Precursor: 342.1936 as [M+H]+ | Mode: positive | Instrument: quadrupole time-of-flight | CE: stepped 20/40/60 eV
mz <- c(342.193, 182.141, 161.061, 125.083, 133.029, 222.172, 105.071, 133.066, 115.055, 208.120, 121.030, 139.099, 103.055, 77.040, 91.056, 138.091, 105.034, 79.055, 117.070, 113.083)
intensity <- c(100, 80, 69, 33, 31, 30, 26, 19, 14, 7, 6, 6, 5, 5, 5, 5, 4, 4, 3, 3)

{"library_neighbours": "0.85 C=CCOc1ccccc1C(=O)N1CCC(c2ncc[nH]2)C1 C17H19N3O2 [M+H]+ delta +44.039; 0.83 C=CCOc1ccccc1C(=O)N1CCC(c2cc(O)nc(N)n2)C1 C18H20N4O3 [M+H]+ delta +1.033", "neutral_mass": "341.1852", "formula": "C18H23N5O2", "precursor_ion": "C18H24N5O2+", "smiles": "O(CC=C)c1ccccc1C(=O)N1CCN(c2nnc(C)n2C)CC1", "name": "1-(4,5-dimethyl-4H-1,2,4-triazol-3-yl)-4-[2-(prop-2-en-1-yloxy)benzoyl]piperazine"}
